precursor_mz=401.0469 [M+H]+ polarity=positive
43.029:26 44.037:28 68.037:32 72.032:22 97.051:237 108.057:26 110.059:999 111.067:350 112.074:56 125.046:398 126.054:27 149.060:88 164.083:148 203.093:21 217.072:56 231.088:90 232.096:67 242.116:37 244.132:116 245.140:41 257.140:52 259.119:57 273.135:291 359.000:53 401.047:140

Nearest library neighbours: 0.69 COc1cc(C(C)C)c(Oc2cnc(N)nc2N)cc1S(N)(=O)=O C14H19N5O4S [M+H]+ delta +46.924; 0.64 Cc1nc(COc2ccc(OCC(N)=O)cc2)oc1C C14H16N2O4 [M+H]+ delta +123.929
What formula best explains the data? C14H17IN4O2
Exercise: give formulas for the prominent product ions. 273.135 C14H17N4O2+, 125.046 C4H5N4O+, 111.067 C4H7N4+, 110.059 C4H6N4+, 97.051 C3H5N4+
Which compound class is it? Organooxygen compounds / Ethers
Top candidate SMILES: COc1cc(C(C)C)c(Oc2cnc(N)nc2N)cc1I
Instrument: Orbitrap ID-X
Which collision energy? NCE 45%
